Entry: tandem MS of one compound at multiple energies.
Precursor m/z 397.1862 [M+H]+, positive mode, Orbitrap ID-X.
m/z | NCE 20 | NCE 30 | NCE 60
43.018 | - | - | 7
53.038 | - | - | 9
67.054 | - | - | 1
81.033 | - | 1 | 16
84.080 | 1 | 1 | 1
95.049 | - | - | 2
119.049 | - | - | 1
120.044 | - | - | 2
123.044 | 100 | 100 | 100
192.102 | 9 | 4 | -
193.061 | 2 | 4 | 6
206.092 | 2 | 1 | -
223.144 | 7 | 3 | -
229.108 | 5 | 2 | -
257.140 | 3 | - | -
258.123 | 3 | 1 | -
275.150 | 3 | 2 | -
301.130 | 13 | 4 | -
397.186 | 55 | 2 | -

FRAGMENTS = 301.130 C15H17N4O3+, 123.044 C7H7O2+, 81.033 C5H5O+
FORMULA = C21H24N4O4
SMILES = Cc1ccc(-c2cc(C(=O)N(C)C3CCN(C(=O)c4cc(C)oc4C)C3)[nH]n2)o1
